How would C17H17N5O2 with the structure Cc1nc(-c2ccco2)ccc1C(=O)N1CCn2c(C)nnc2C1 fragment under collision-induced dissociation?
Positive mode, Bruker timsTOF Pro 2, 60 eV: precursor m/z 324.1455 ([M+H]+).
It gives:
**big peaks [over 30%]** 103.055 130.066 [C9H8N+]
**mid-size peaks [5 to 30%]** 77.040 [C6H5+] 104.050 [C7H6N+] 128.050 [C9H6N+] 131.050 140.050 [C10H6N+] 158.061 [C10H8NO+] 186.056 [C11H8NO2+]
**small peaks [up to 5%]** 101.040 102.047 110.073 [C5H8N3+] 116.050 [C8H6N+] 129.057 [C9H7N+] 130.030 [C8H4NO+] 137.083 [C6H9N4+] 213.066 [C12H9N2O2+]
